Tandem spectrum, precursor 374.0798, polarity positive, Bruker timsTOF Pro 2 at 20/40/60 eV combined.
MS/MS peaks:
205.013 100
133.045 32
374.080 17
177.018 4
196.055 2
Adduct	[M+H]+
Candidate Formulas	C18H16FN3OS2 (+1.7 ppm), C10H12FN9O4S (+2.2 ppm), C23H16ClNS (+8.9 ppm); 149 CHNOPSFCl formulas within 10 ppm
Formula	C18H16FN3OS2
Fragments	205.013 C11H6FOS+, 177.018 C10H6FS+
Smiles	O=C(c1ccc(-c2ccc(F)cc2)s1)N1CCN(c2nccs2)CC1
